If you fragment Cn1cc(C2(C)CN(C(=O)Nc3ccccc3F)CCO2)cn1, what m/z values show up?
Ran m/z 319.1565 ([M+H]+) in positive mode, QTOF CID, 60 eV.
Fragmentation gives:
**Large** 80.050 / 94.066 [C6H8N+] / 95.061 [C5H7N2+] / 105.045 / 109.077 / 119.061 [C7H7N2+] / 136.087 [C7H10N3+] / 137.095
